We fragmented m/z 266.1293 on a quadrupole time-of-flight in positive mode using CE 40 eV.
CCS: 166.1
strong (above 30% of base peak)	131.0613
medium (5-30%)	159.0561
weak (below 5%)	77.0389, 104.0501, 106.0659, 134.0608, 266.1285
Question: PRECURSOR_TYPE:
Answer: [M+H]+
Question: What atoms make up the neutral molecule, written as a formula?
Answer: C16H15N3O
Question: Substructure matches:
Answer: amide, benzene ring, pyridine
Question: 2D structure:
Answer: N(C)(C(=O)Cc1c[nH]c2ncccc12)c1ccccc1
Question: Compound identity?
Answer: N-methyl-N-phenyl-2-{1H-pyrrolo[2,3-b]pyridin-3-yl}acetamide
